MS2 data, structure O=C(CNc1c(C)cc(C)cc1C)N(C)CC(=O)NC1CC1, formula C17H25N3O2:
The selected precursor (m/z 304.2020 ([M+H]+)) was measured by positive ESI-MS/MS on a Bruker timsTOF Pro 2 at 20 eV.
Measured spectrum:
ProductMz: 72.0446; 100.0397; 129.1028; 148.1126; 169.0979; 247.1444; 304.2025
norm. int.: 3; 20; 100; 63; 10; 7; 20
ann: C3H6NO+; C4H6NO2+; C6H13N2O+; C10H14N+; C8H13N2O2+; C14H19N2O2+; C17H26N3O2+
